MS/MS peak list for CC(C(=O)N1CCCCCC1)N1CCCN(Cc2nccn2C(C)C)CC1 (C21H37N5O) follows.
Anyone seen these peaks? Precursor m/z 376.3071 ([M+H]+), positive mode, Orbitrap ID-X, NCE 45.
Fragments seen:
266.223  824 [C15H28N3O+], 249.207  266 [C14H25N4+], 223.180  91 [C13H23N2O+], 209.165  157 [C12H21N2O+], 197.165  676 [C11H21N2O+]
167.118  91 [C9H15N2O+], 166.134  64 [C9H16N3+], 139.123  671 [C8H15N2+], 123.092  999 [C7H11N2+], 112.112  225 [C7H14N+]
112.099  349 [C6H12N2+], 100.112  98 [C6H14N+], 98.096  104 [C6H12N+], 96.081  256 [C6H10N+], 81.045  256 [C4H5N2+]
70.065  218 [C4H8N+]
